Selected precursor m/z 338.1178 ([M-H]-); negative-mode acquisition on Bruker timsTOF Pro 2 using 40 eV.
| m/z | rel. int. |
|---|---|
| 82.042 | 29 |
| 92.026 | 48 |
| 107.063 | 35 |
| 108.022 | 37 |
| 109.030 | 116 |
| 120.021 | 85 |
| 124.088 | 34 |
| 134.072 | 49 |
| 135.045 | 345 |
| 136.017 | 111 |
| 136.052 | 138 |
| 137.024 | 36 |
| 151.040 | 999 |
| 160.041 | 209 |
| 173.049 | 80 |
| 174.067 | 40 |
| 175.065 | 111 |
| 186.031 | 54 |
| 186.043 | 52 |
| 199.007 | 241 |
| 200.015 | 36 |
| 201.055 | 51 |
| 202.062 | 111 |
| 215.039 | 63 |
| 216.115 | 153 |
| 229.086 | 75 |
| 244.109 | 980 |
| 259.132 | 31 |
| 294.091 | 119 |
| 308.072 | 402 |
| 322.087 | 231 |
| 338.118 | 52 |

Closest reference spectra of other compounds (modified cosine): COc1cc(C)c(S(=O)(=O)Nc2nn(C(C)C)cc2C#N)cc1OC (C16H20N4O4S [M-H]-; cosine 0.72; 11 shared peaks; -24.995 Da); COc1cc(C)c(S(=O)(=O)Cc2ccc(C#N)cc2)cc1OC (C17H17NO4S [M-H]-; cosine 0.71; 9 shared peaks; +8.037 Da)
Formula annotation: C15H21N3O4S
Exercise: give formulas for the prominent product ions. 308.072 C13H14N3O4S-, 199.007 C8H7O4S-, 135.045 C8H7O2-
Please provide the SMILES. COc1cc(C)c(S(=O)(=O)Nc2ccnn2C(C)C)cc1OC
